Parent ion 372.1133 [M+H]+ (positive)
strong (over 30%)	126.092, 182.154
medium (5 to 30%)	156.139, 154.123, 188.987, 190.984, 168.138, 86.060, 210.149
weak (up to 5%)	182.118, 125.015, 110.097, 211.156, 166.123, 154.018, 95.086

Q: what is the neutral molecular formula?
C18H23Cl2NO3
Which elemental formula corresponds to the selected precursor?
C18H24Cl2NO3+
Give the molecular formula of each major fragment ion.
182.154 C11H20NO+; 156.139 C9H18NO+; 126.092 C7H12NO+
Write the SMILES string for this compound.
CC(Oc1cc(Cl)cc(Cl)c1)C(=O)N1CCC(C2CCOCC2)C1
Can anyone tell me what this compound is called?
2-(3,5-dichlorophenoxy)-1-[3-(oxan-4-yl)pyrrolidin-1-yl]propan-1-one
Which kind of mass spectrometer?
Bruker timsTOF Pro 2
Collision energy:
40 eV
Collision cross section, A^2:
194.1
